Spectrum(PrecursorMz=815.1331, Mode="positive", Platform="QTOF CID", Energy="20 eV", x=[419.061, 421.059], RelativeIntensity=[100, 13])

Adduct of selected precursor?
[2M+Na]+
Exact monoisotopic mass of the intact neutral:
396.0715
Anyone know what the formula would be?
C19H16N4O2S2
RDBE:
14
